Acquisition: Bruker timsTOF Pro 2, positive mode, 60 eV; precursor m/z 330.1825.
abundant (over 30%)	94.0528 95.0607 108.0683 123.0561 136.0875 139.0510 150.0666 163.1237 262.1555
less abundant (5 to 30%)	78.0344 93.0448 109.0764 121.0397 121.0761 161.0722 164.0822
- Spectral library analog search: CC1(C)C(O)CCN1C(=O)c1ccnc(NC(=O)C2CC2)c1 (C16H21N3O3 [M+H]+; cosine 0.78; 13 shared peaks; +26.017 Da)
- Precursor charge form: [M+H]+
- Candidate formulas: C15H30ClF2NS (-1.0 ppm), C11H23N9OS (+1.8 ppm), C18H23N3O3 (+3.9 ppm); 34 CHNOPSFCl formulas within 10 ppm
- Formula: C18H23N3O3
- Structure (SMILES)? CC1(C2CC2)CN(C(=O)c2ccnc(NC(=O)C3CC3)c2)CCO1
